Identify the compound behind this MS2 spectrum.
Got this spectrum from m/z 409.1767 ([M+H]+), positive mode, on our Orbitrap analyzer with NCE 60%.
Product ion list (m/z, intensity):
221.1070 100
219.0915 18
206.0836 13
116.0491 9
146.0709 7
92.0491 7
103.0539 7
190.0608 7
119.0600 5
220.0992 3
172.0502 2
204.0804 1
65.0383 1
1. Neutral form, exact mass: 408.1699
2. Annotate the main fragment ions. 221.1070 C15H13N2+; 220.0992 C15H12N2+; 219.0915 C15H11N2+; 146.0709 C8H8N3+; 119.0600 C7H7N2+; 116.0491 C8H6N+; 103.0539 C8H7+
3. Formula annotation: C24H20N6O
4. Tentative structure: O=C(NC(Cc1ccccc1)c1nc2ccccc2[nH]1)c1cc(-c2ccccn2)n[nH]1
